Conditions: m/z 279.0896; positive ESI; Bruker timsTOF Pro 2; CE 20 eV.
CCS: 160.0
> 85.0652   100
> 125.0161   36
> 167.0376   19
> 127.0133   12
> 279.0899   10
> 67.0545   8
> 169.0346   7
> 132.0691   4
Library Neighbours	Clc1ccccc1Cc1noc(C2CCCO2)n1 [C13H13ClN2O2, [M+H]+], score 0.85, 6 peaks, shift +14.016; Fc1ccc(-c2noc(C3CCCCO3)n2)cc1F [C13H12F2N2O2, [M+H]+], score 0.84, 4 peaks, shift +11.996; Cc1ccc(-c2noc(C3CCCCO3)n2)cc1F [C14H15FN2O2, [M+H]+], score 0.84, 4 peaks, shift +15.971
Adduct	[M+H]+
Neutral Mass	278.0822
Formula	C14H15ClN2O2
Precursor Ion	C14H16ClN2O2+
Fragments	167.0376 C8H8ClN2+; 125.0161 C7H6Cl+; 85.0652 C5H9O+
Groups	benzene ring; aryl chloride
Smiles	CC1CCC(c2nc(Cc3ccc(Cl)cc3)no2)O1
